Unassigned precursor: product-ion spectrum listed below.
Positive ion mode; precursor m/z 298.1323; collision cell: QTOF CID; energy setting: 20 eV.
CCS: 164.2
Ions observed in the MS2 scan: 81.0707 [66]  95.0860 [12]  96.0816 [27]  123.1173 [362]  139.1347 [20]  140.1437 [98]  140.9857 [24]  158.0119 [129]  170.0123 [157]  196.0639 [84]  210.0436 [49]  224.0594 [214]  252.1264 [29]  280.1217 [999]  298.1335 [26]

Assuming [M+H]+, what neutral mass results? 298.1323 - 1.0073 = 297.1250 Da.
Elemental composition C14H20ClN3O2 (+2.1 ppm, RDBE 6), picked from 28 formulas within 10 ppm.
Here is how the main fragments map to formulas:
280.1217 C14H19ClN3O+, loss of water (H2O)
224.0594 C10H11ClN3O+, loss of C4H10O
210.0436 C9H9ClN3O+, loss of C5H12O
196.0639 C9H11ClN3+, loss of C5H10O2
170.0123 C6H5ClN3O+, loss of C8H16O
158.0119 C5H5ClN3O+, loss of C9H16O
140.1437 C9H18N+, loss of C5H3ClN2O2
123.1173 C9H15+, loss of C5H6ClN3O2
81.0707 C6H9+, loss of C8H12ClN3O2
For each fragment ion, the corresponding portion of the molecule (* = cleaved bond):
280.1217 *CC1(CC(C)C)CCCN1C(=O)c1ncncc1Cl
210.0436 *C1(*)CCCN1C(=O)c1ncncc1Cl
170.0123 *CN(*)C(=O)c1ncncc1Cl
158.0119 *N(*)C(=O)c1ncncc1Cl
Our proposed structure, C1(CO)(CC(C)C)CCCN1C(=O)c1ncncc1Cl, matches the formula C14H20ClN3O2.
